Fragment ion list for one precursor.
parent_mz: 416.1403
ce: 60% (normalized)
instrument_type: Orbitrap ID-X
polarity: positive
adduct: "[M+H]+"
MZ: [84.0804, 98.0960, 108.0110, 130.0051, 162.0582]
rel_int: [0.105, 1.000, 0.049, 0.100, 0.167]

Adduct [M+H]+ -> M = 416.1403 - 1.0073 = 415.1330 Da
Searched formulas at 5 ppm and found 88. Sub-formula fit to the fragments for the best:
C17H26N3O5PS -0.1 ppm, 100%
C14H16F3N9O3 +0.5 ppm, 100%
C18H26ClN3O4S -0.6 ppm, 100%
C15H20F2N7O3P -0.7 ppm, 100%
C12H18F5N9S +1.0 ppm, 100%
Fragment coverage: C18H26ClN3O4S equals C14H16F3N9O3. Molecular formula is C18H26ClN3O4S (-0.6 ppm, RDBE 7).
Observed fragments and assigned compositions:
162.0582 C6H12NO2S+, loss of C12H15ClN2O2
130.0051 C5H5ClNO+, loss of C13H22N2O3S
108.0110 C2H6NO2S+, loss of C16H21ClN2O2
98.0960 C6H12N+, loss of C12H15ClN2O4S
84.0804 C5H10N+, loss of C13H17ClN2O4S; tetrahydropyridinium (piperidine type)
Assigned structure CS(=O)(=O)N1CCC(C(=O)N2CCC(COc3ccncc3Cl)CC2)CC1; molecular formula C18H26ClN3O4S.
